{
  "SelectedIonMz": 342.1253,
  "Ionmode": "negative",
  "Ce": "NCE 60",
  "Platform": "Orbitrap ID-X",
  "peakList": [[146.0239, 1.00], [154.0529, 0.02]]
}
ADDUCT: [M-H]-
FORMULA: C21H17N3O2
NAME: 3-(4-(1,3-dioxoisoindolin-2-yl)butyl)-1H-indole-5-carbonitrile
SMILES: N#Cc1ccc2[nH]cc(CCCCN3C(=O)c4ccccc4C3=O)c2c1
